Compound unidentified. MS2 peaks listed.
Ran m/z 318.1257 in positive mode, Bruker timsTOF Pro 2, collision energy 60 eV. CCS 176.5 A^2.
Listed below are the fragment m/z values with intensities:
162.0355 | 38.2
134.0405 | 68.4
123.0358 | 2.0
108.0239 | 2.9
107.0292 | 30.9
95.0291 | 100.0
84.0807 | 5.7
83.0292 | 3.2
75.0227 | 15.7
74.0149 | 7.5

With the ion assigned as [M+H]+, the free molecule has mass 318.1257 - 1.0073 = 317.1184.
Taking C16H16FN3O3 from the 51 candidates at 10 ppm (+2.7 ppm error, RDBE 10).
Taking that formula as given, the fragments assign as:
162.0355 C9H5FNO+, loss of C7H12N2O2
134.0405 C8H5FN+, loss of C8H12N2O3
95.0291 C6H4F+, loss of C10H13N3O3
84.0807 C5H10N+, loss of C11H7FN2O3; tetrahydropyridinium (piperidine type)
75.0227 C6H3+, loss of C10H14FN3O3
Record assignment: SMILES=NC(=O)C1CCN(C(=O)c2cc(-c3cccc(F)c3)no2)CC1; formula=C16H16FN3O3
